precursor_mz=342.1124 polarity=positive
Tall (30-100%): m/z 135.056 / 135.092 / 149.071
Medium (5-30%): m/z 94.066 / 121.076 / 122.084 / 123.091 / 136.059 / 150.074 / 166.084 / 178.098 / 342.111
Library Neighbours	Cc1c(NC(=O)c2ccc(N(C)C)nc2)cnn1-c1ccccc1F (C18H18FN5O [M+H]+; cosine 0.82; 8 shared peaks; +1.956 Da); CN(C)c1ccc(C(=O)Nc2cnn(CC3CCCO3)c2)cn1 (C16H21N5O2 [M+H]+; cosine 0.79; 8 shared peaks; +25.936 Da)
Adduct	[M+H]+
Neutral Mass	341.1043
Formula	C17H16ClN5O
Fragments	149.071 C8H9N2O+; 135.056 C7H7N2O+; 122.084 C7H10N2+; 121.076 C7H9N2+
Smiles	c1(NC(=O)c2ccc(N(C)C)nc2)cnn(-c2ccccc2Cl)c1
Instrument	Bruker timsTOF Pro 2
Collision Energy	40 eV
Ccs	182.3
